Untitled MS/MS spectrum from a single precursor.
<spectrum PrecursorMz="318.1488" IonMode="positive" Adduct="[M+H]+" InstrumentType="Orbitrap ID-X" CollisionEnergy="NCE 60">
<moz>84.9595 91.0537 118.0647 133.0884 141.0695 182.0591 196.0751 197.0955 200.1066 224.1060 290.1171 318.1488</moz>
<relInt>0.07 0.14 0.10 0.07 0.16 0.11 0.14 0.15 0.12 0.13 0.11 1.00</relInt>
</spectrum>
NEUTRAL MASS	317.1427
PRECURSOR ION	C18H21FNO3+
FORMULA	C18H20FNO3
GROUPS	amide; benzene ring; aryl fluoride
SMILES	Cc1cc(C)cc(OCC(=O)NCCOc2ccc(F)cc2)c1
